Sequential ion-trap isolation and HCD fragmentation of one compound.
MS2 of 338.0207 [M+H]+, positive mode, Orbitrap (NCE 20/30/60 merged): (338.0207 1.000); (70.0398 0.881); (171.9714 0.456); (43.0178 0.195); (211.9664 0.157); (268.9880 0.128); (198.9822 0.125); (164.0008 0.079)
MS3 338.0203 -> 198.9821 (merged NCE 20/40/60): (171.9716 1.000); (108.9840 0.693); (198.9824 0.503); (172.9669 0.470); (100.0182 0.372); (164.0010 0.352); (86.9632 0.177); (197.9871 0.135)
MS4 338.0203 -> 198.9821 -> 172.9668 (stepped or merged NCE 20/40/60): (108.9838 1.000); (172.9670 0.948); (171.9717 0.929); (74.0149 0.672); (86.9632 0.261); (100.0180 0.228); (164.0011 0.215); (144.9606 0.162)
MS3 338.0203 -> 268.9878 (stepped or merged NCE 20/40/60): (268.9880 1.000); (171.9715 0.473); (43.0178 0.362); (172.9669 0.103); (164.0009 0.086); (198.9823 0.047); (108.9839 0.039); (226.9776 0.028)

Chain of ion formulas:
C13H10Cl2N5O2+ -(C2H3N3)-> C11H7Cl2N2O2+
Question: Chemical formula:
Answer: C13H9Cl2N5O2
Question: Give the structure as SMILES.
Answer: Cc1onc(-c2c(Cl)cccc2Cl)c1C(=O)Nn1cnnc1
